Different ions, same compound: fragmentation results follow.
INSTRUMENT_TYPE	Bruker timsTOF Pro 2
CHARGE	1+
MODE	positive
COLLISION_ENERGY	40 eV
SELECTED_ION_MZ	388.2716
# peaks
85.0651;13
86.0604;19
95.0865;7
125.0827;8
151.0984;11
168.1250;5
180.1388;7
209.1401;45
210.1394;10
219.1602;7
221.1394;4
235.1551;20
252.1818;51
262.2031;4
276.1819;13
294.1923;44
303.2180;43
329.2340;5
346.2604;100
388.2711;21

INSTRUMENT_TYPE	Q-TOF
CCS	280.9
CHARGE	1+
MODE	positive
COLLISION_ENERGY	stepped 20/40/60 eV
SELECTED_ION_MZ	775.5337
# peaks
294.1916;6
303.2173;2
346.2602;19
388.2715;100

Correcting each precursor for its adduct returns 387.2643 from 388.2716 as [M+H]+; 387.2632 from 775.5337 as [2M+H]+.
{"formula": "C21H33N5O2", "fragments": "from the [2M+H]+ precursor, 388.2715 C21H34N5O2+; 346.2602 C19H32N5O+; 294.1916 C14H24N5O2+", "smiles": "CC(=O)N1CCN(c2nnc(C3CC3)n2CC2CCCO2)CC12CCCCC2", "name": "1-(4-{5-cyclopropyl-4-[(oxolan-2-yl)methyl]-4H-1,2,4-triazol-3-yl}-1,4-diazaspiro[5.5]undecan-1-yl)ethan-1-one"}
